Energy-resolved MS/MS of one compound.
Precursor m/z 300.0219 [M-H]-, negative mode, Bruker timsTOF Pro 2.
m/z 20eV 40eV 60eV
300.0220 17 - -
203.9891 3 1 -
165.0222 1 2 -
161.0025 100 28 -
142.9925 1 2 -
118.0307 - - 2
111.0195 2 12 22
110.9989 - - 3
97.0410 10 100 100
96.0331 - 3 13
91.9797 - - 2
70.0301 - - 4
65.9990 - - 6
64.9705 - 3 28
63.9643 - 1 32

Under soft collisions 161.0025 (C4H5N2O3S-) leads; under hard collisions 97.0410 (C4H5N2O-) leads.
- Assign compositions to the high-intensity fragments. 161.0025 C4H5N2O3S-, 97.0410 C4H5N2O-, 64.9705 HO2S-, 63.9643 O2S-
- What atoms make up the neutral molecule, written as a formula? C11H12ClN3O3S
- SMILES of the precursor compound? Cc1onc(N)c1S(=O)(=O)NCc1ccccc1Cl
